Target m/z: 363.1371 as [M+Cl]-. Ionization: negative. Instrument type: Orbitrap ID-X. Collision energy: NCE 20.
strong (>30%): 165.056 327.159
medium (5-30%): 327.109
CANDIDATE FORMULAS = C20H24O4 (+0.7 ppm), C15H27F3O2S (-2.1 ppm), C12H28N2O6S (+2.7 ppm), C21H20N4 (-3.3 ppm); 20 CHNOPSFCl formulas within 5 ppm
FORMULA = C20H24O4
